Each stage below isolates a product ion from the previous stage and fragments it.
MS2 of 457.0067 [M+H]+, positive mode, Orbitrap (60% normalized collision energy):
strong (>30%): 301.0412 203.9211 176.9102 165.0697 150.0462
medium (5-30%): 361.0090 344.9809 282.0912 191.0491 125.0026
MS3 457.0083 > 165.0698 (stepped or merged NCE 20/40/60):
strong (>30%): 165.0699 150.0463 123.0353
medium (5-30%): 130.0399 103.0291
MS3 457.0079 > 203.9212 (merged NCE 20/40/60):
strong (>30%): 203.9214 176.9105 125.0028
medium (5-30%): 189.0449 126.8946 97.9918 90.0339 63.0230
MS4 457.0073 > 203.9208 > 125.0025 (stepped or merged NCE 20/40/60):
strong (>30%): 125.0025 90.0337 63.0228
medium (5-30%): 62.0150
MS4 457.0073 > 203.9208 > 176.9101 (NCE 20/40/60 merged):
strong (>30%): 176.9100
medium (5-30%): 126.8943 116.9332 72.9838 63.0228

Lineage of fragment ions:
C17H16BrClFN4O3+ -(C11H12FN3O3)-> C6H4BrClN+ -(Br)-> C6H4ClN+
C17H16BrClFN4O3+ -(C11H12FN3O3)-> C6H4BrClN+ -(CHN)-> C5H3BrCl+
formula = C17H15BrClFN4O3
class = Organoheterocyclic compounds > Benzimidazoles
name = Selumetinib
smiles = Cn1cnc2c(F)c(Nc3ccc(Br)cc3Cl)c(C(=O)NOCCO)cc21
